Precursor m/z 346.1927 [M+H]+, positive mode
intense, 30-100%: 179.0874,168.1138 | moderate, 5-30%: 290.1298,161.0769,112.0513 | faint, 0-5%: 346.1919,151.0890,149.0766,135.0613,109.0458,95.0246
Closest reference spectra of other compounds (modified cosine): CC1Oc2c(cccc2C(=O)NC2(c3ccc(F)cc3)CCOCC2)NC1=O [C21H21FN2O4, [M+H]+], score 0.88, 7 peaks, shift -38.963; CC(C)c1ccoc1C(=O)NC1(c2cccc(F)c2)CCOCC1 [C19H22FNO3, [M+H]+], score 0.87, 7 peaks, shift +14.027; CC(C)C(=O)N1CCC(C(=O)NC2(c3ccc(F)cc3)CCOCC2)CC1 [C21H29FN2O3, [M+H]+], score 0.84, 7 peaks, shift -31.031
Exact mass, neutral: 345.1853
Provide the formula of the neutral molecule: C19H24FN3O2
The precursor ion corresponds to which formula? C19H25FN3O2+
Main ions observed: 290.1298 C15H17FN3O2+, 179.0874 C11H12FO+, 161.0769 C11H10F+
Substructure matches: amide, benzene ring, pyrazole, aryl fluoride
Best-matching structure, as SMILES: CC(C)(C)n1cc(C(=O)NC2(c3cccc(F)c3)CCOCC2)cn1
Instrument: Bruker timsTOF Pro 2
Which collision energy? 20 eV
Collision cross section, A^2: 185.9
